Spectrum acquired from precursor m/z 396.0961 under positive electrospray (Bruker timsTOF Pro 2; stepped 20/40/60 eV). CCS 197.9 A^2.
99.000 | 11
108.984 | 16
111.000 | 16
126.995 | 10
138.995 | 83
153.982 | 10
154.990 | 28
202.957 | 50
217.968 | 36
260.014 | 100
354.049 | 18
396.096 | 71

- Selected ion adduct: [M+H]+
- Formulas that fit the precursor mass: C16H10FN9O3 (-0.6 ppm), C15H20ClF2N3O3S (+1.6 ppm), C12H19Cl2F4N5O (-3.7 ppm); 176 CHNOPSFCl formulas within 10 ppm
- From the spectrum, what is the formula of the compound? C15H20ClF2N3O3S
- Formula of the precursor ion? C15H21ClF2N3O3S+
- Main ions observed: 354.049 C12H15ClF2N3O3S+, 260.014 C10H11ClNO3S+, 217.968 C7H5ClNO3S+, 202.957 C7H4ClO3S+, 108.984 C6H2Cl+
- Output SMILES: O=S(=O)(NC(C)C)c1ccc(Cl)c(C(=O)N2CCNCC2C(F)F)c1
